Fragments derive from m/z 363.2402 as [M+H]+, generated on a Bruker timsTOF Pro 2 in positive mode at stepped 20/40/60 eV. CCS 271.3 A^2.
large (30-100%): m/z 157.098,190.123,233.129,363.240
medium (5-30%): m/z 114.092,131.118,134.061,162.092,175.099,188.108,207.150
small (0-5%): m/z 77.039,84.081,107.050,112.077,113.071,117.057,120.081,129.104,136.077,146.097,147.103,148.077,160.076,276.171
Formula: C19H30N4O3
Smiles: COc1cccc(N2CCCC(NC(=O)NCCN3CCOCC3)C2)c1
Name: 3-[1-(3-methoxyphenyl)piperidin-3-yl]-1-[2-(morpholin-4-yl)ethyl]urea
